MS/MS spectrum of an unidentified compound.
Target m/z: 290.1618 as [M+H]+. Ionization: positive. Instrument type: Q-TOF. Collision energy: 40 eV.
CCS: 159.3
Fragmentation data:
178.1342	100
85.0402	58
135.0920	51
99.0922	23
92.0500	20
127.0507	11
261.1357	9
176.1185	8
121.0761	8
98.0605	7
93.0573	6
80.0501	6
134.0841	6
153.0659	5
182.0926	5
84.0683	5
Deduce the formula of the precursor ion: C14H20N5O2+. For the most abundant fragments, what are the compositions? 261.1357 C13H17N4O2+; 178.1342 C10H16N3+; 176.1185 C10H14N3+; 135.0920 C8H11N2+; 127.0507 C5H7N2O2+; 99.0922 C5H11N2+; 92.0500 C6H6N+; 85.0402 C3H5N2O+. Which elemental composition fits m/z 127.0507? C5H7N2O2+. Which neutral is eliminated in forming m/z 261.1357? CH3N. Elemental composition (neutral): C14H19N5O2. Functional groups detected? amide; tertiary amine; urea; pyridine; piperazine. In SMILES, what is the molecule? O=C1NCC(C(=O)N2CCN(Cc3ccccn3)CC2)N1.
